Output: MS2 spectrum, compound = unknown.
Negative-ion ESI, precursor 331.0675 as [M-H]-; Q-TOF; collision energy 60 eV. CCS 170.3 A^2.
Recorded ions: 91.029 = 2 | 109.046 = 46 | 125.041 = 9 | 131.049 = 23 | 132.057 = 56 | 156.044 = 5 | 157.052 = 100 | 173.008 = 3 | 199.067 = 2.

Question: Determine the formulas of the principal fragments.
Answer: 173.008 C7H6FO2S-, 157.052 C8H5N4-, 109.046 C7H6F-
Question: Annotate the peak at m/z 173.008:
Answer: C7H6FO2S-
Question: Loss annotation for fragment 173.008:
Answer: C8H6N4
Question: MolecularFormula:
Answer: C15H13FN4O2S
Question: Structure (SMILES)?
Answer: Cc1cc(S(=O)(=O)Nc2cnccc2-n2cccn2)ccc1F
